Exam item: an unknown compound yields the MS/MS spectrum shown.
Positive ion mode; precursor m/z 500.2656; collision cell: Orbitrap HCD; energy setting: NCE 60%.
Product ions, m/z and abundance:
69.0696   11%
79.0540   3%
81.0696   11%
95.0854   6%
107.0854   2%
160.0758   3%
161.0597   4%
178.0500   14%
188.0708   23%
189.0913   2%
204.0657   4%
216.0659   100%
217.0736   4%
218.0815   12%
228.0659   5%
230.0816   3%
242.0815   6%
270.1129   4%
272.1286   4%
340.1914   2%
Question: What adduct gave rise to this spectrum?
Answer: [M+H]+
Question: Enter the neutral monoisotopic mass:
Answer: 499.2570
Question: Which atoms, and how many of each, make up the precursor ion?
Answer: C28H38NO7+
Question: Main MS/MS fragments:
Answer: 216.0659 C12H10NO3+; 188.0708 C11H10NO2+; 178.0500 C9H8NO3+
Question: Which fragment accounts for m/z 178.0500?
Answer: C9H8NO3+
Question: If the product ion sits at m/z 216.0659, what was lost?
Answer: C16H28O4
Question: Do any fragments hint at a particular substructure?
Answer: 69.0696 = prenyl cation
Question: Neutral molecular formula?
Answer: C28H37NO7
Question: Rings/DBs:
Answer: 11
Question: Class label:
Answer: Amino acids, peptides, and analogues
Question: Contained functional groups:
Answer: carboxylic acid; lactam; phenol; benzene ring; prenyl
Question: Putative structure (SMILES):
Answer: C(CC=C(C)C)C(C)=CCCC(C)=CCc1c(O)cc2c(c1O)CN(C(CCC(=O)O)C(=O)O)C2=O
